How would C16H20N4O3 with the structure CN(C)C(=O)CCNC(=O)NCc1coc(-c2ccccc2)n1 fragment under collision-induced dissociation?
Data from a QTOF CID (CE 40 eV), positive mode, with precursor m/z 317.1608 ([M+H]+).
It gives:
ions = {201.067: 46, 158.061: 558, 143.082: 270, 130.066: 428, 117.102: 122, 105.034: 30, 103.055: 1000, 101.071: 43, 100.076: 907, 88.076: 22, 72.045: 276}
Ion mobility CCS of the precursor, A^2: 175.8
